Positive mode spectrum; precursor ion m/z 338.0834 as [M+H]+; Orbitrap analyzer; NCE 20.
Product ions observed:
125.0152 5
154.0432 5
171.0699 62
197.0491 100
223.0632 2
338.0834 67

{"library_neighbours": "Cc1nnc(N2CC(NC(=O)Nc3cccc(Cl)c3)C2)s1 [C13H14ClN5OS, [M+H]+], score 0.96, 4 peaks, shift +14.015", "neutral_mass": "337.0764", "formula": "C14H16ClN5OS", "fragments": "197.0491 C7H9N4OS+; 171.0699 C6H11N4S+; 154.0432 C6H8N3S+; 125.0152 C7H6Cl+", "rdbe": "9", "smiles": "Cc1nnc(N2CC(NC(=O)NCc3ccc(Cl)cc3)C2)s1"}
